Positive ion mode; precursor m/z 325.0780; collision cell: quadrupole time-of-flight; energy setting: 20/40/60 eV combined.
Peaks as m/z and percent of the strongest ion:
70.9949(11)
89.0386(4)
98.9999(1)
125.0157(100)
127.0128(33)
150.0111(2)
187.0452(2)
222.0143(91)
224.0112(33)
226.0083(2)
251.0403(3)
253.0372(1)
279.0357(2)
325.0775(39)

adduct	[M+H]+
formula	C15H17ClN2O2S
smiles	CCOCC(=O)NCc1csc(Cc2ccc(Cl)cc2)n1
